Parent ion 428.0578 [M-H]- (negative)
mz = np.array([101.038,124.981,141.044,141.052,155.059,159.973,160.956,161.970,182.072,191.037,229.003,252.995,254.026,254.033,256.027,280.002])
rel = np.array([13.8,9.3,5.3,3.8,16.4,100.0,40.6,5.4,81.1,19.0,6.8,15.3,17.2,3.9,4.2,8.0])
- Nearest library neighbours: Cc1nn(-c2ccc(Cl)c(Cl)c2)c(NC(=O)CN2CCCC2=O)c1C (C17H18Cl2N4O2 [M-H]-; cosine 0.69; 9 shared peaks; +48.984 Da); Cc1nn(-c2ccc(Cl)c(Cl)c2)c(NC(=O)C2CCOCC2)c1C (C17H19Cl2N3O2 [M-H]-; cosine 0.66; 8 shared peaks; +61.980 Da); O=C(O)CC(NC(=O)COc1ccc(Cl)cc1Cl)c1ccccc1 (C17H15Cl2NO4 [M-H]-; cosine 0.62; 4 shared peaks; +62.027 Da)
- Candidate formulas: C12H19ClF3NO10 (+0.3 ppm), C21H17Cl2N3O3 (+0.9 ppm), C20H11N7O3S (+1.6 ppm), C28H12FNOS (+6.3 ppm); 277 CHNOPSFCl formulas within 10 ppm
- Give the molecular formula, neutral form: C21H17Cl2N3O3
- MS2 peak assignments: 280.002 C12H8Cl2N3O-, 101.038 C8H5-
- Annotated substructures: lactone; amide; benzene ring; pyrazole; aryl chloride
- Can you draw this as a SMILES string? Cc1nn(-c2ccc(Cl)c(Cl)c2)c(NC(=O)C2Cc3ccccc3C(=O)O2)c1C
- Instrument: Bruker timsTOF Pro 2
- Energy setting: 60 eV
- CCS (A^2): 198.1
